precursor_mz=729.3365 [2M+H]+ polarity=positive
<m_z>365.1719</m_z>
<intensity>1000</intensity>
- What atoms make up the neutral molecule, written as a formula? C19H20N6O2
- Which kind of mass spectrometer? Bruker timsTOF Pro 2
- Which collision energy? 20 eV
- Collision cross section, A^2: 260.5
